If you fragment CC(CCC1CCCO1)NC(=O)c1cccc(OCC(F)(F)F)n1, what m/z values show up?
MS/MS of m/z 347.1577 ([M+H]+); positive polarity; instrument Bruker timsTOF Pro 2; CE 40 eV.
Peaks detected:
MAJOR (above 30% of base peak): [176.032 [C7H5F3NO+] 204.027 [C8H5F3NO2+]]
MODERATE (5-30%): [67.054 [C5H7+] 71.049 [C4H7O+] 81.070 [C6H9+] 109.101 [C8H13+] 221.053 [C8H8F3N2O2+] 247.069 [C10H10F3N2O2+]]
CCS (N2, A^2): 176.1
